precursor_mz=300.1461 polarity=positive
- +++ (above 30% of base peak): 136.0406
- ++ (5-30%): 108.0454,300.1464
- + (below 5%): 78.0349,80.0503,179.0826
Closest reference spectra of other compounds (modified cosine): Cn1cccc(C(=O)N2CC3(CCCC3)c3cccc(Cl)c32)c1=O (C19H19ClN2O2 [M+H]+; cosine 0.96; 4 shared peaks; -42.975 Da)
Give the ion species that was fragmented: [M+H]+
Determine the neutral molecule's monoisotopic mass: 299.1382
Formula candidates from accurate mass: C7H19ClFN9O (+1.0 ppm), C15H17N5O2 (+2.0 ppm), C15H25NOS2 (+3.6 ppm), C12H23F2NO3S (+7.2 ppm); 25 CHNOPSFCl formulas within 10 ppm
Elemental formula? C15H17N5O2
Which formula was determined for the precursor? C15H18N5O2+
Major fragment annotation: 136.0406 C7H6NO2+, 108.0454 C6H6NO+, 78.0349 C5H4N+
List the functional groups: amide, pyridine, piperazine, pyrimidine
Structural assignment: Cn1cccc(C(=O)N2CCN(c3ncccn3)CC2)c1=O
MS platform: Bruker timsTOF Pro 2
Energy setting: 20/40/60 eV combined
Collision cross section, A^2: 162.3
